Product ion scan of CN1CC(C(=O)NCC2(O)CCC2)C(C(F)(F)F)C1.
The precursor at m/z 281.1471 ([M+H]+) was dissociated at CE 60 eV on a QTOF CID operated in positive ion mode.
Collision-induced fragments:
HIGH (>30%): 89.020 [C4H3F2+], 109.027 [C4H4F3+], 112.057, 152.069 [C6H9F3N+]
MID (5-30%): 80.050 [C5H6N+], 81.058 [C5H7N+], 82.066 [C5H8N+], 130.047, 132.063 [C6H8F2N+], 137.022 [C5H4F3O+], 150.053 [C6H7F3N+]
